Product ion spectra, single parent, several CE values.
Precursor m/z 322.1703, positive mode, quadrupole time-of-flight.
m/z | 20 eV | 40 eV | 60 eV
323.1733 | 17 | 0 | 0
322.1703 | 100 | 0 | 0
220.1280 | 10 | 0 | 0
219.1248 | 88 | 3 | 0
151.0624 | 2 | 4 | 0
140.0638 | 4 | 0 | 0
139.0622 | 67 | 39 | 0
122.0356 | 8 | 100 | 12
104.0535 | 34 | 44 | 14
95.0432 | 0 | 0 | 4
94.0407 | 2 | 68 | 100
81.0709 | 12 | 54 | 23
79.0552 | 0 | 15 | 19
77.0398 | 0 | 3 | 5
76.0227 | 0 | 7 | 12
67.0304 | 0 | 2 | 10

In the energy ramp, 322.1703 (C15H24N5OS+) starts as the base peak and 94.0407 (C4H4N3+) ends as it.
ADDUCT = [M+H]+
FRAGMENTS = 219.1248 C11H15N4O+; 139.0622 C5H7N4O+; 122.0356 C5H4N3O+; 104.0535 C4H10NS+; 94.0407 C4H4N3+; 81.0709 C6H9+; 79.0552 C6H7+; 76.0227 C2H6NS+
FORMULA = C15H23N5OS
SMILES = C1CN(C2(CNC(=O)c3nccnc3N)CCCC2)CCS1
